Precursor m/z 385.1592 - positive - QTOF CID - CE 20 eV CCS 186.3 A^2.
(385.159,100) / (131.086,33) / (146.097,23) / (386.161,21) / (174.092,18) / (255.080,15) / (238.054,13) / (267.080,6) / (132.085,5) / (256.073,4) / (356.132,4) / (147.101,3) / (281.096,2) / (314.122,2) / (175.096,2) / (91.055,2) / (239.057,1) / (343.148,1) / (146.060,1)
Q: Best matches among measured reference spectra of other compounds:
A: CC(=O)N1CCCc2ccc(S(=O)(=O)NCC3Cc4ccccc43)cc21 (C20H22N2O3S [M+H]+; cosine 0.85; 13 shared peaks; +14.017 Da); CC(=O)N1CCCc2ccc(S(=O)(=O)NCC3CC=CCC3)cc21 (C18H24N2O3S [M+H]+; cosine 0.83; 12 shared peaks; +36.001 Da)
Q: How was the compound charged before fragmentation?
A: [M+H]+
Q: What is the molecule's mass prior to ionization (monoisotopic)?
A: 384.1508
Q: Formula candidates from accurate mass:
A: C17H27ClF2O5 (+1.1 ppm), C21H21F5O (+1.7 ppm), C21H24N2O3S (+3.0 ppm), C19H26F2N2S2 (+3.6 ppm), C15H26ClF5O3 (+7.4 ppm); 109 CHNOPSFCl formulas within 10 ppm
Q: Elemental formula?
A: C21H24N2O3S
Q: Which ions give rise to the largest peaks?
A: 174.092 C11H12NO+, 146.097 C10H12N+, 131.086 C10H11+
Q: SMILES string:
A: N1(C(C)=O)CCCc2ccc(S(=O)(=O)N3Cc4ccccc4CC3C)cc21
